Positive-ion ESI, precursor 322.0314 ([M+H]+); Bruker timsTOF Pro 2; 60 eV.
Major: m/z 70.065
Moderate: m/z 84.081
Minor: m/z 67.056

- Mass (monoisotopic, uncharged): 321.0238
- What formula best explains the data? C12H13ClFNO4S
- What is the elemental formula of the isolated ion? C12H14ClFNO4S+
- Fragment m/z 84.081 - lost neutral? C7H4ClFO4S
- Which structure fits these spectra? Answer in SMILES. CCN(C1CC1)S(=O)(=O)c1cc(F)c(Cl)c(C(=O)O)c1
